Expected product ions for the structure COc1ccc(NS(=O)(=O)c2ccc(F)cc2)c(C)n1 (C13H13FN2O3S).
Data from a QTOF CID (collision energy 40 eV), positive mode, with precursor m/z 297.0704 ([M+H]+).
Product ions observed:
strong (>30%): 123.056
medium (5-30%): 96.045 138.079 [C7H10N2O+]
weak (<5%): 95.061
